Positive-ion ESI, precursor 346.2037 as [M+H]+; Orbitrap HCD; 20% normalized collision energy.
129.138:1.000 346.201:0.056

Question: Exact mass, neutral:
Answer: 345.1965
Question: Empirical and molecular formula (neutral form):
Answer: C18H24FN5O
Question: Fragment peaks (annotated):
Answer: 129.138 C7H17N2+
Question: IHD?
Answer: 9
Question: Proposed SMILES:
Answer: CCN1CCCN(C(=O)Nc2cnn(-c3ccccc3F)c2C)CC1
